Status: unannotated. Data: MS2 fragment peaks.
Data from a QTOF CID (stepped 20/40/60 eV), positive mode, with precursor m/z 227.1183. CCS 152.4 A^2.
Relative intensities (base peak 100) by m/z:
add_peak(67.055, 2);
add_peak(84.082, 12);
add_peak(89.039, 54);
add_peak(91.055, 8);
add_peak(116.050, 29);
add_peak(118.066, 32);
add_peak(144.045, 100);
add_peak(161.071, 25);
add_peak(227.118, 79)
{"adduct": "[M+H-CH3OH]+", "formula": "C15H18N2O2", "smiles": "COC1CCCC1NC(=O)c1cc2ccccc2[nH]1"}
